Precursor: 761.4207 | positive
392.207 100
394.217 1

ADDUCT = [2M+Na]+
FORMULA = C20H27N5O2
INSTRUMENT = Bruker timsTOF Pro 2
COLLISION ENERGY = 40 eV
CCS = 261.0
